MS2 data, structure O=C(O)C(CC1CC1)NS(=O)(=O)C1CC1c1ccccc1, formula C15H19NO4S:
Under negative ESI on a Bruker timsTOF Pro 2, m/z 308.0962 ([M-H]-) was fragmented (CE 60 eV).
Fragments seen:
# Peak m/z	I(rel)
61.970	78
63.962	693
79.980	1000
115.054	72
117.070	284
128.071	35
